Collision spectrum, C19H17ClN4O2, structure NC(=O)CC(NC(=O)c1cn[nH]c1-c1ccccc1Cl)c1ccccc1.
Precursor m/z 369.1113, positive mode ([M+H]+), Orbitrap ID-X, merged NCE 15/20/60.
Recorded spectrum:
[103.0542:7 C8H7+; 105.0699:6 C8H9+; 106.0652:26 C7H8N+; 131.0492:8 C9H7O+; 149.0155:3; 150.0107:5; 165.1023:8 C9H13N2O+; 178.0058:18; 205.0166:100 C10H6ClN2O+; 222.0430:7 C10H9ClN3O+; 310.0743:42 C17H13ClN3O+; 352.0843:29 C19H15ClN3O2+]
